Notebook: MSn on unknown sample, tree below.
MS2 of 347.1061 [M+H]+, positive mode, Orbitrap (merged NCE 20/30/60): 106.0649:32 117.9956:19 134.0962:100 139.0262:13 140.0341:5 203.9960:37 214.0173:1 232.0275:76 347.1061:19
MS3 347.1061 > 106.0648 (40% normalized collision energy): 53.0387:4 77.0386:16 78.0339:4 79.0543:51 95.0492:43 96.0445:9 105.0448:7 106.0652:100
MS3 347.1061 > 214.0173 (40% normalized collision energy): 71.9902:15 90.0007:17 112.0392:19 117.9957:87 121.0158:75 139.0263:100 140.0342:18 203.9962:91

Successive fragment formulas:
C17H19N2O4S+ -(C10H11NO4S)-> C7H8N+
C17H19N2O4S+ -(C9H11N)-> C8H8NO4S+
FORMULA: C17H18N2O4S
SMILES: CCS(=O)(=O)c1c[nH]c(=O)c(C(=O)N2CCCc3ccccc32)c1
